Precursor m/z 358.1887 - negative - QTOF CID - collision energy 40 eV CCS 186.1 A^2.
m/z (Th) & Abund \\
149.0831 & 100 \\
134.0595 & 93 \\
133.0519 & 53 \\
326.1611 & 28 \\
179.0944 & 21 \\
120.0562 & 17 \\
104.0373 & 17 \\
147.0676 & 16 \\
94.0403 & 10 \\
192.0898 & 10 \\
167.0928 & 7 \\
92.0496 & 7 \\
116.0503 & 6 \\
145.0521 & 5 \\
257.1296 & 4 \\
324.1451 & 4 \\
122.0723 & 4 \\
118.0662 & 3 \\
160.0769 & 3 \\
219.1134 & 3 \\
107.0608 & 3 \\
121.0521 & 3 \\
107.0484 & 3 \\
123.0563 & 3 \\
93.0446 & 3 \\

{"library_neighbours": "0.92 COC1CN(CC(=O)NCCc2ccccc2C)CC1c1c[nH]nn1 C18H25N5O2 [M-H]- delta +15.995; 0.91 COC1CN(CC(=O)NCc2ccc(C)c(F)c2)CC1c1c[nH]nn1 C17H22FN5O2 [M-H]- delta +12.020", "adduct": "[M-H]-", "neutral_mass": "359.1957", "candidate_formulas": "C18H25N5O3 (+0.7 ppm), C12H26N9O2P (+3.5 ppm), C18H28ClF2N3 (+5.6 ppm); 39 CHNOPSFCl formulas within 10 ppm", "formula": "C18H25N5O3", "fragments": "326.1611 C17H20N5O2-; 179.0944 C8H11N4O-; 149.0831 C7H9N4-; 147.0676 C7H7N4-; 134.0595 C8H8NO-; 133.0519 C6H5N4-; 120.0562 C6H6N3-; 94.0403 C4H4N3-", "groups": "amide; methoxy; tertiary amine; benzene ring; pyrrolidine", "smiles": "C(NC(=O)CN1CC(OC)C(c2c[nH]nn2)C1)c1ccccc1COC"}
